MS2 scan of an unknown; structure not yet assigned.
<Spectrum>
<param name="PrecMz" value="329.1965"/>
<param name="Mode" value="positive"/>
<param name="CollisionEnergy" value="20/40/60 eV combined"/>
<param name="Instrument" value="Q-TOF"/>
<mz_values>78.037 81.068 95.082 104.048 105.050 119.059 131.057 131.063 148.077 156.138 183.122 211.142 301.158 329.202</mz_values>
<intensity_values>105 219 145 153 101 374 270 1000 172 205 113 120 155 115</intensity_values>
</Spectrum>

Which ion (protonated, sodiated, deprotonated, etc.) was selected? [M+H]+
Theoretical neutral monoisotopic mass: 328.1899
Report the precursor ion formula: C18H25N4O2+
Exercise: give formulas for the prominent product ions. 156.138 C9H18NO+; 148.077 C9H10NO+; 119.059 C7H7N2+; 104.048 C7H6N+
Proposed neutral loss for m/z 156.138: C9H7N3O
Provide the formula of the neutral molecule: C18H24N4O2
rdbe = 9
Which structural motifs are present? methoxy, urea, pyridine, pyrazole
Molecular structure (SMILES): COCC1(C2CCC2)CN(C(=O)NCc2cnn3ccccc23)C1
